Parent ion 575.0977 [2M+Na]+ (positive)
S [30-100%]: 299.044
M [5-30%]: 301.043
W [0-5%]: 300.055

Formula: C11H11F3N2OS
Precursor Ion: C22H22F6N4NaO2S2+
Instrument: Bruker timsTOF Pro 2
Collision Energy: 20 eV
Ccs: 222.2
